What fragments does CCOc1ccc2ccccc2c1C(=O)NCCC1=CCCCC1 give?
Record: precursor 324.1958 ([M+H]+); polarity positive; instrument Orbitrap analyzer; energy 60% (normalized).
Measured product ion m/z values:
67.0540 78
115.0541 59
143.0490 88
171.0440 999
171.0796 21
181.0647 110
199.0752 111
